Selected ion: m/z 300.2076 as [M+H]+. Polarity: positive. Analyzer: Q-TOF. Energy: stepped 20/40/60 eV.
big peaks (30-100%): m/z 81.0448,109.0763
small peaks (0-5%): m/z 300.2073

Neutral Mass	299.1998
Formula	C18H25N3O
Precursor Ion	C18H26N3O+
Fragments	109.0763 C6H9N2+; 81.0448 C4H5N2+
Rdbe	8
Smiles	CCn1cc(CNC2CCCOC2c2ccc(C)cc2)cn1
